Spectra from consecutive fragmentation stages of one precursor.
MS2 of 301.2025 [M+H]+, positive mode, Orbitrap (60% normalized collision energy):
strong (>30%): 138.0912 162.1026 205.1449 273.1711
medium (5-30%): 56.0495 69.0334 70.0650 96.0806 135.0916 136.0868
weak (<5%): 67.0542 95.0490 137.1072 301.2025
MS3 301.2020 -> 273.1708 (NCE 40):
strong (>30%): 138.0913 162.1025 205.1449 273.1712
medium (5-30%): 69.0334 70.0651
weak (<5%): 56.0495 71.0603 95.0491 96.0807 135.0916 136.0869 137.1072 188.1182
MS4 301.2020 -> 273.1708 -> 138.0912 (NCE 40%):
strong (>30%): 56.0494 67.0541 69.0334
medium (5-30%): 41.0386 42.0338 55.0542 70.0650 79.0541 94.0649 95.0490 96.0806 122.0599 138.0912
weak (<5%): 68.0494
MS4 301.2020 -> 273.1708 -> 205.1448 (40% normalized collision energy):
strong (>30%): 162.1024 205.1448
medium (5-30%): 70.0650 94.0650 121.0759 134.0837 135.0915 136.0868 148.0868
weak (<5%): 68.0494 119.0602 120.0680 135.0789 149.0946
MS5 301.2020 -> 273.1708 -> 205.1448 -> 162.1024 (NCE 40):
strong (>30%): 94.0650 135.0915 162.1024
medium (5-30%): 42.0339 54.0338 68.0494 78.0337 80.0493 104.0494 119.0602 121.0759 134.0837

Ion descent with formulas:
C17H25N4O+ -(C2H4)-> C15H21N4O+ -(C7H9N3)-> C8H12NO+
C17H25N4O+ -(C2H4)-> C15H21N4O+ -(C4H4O)-> C11H17N4+ -(C2H5N)-> C9H12N3+
{"formula": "C17H24N4O", "name": "4-cyclobutyl-6-(4-cyclopropanecarbonylpiperazin-1-yl)-2-methylpyrimidine", "smiles": "Cc1nc(C2CCC2)cc(N2CCN(C(=O)C3CC3)CC2)n1"}
